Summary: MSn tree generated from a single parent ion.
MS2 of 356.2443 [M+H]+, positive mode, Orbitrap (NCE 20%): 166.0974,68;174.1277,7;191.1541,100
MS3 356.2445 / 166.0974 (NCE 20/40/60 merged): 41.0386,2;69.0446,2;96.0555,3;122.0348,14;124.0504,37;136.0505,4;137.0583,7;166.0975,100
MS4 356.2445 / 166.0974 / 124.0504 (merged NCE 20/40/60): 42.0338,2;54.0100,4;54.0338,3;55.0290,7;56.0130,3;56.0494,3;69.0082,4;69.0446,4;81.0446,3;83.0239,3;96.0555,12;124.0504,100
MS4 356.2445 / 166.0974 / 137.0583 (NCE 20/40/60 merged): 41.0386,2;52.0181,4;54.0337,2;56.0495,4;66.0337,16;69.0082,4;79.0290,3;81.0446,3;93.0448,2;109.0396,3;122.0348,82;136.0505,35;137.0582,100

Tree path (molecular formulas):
C20H30N5O+, minus C12H18N2 gives C8H12N3O+, minus C3H6 gives C5H6N3O+
C20H30N5O+, minus C12H18N2 gives C8H12N3O+, minus C2H5 gives C6H7N3O+
{"formula": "C20H29N5O", "smiles": "CCCc1cc(NC(=O)N2Cc3ccccc3N(C)CC2CC)n(C)n1"}
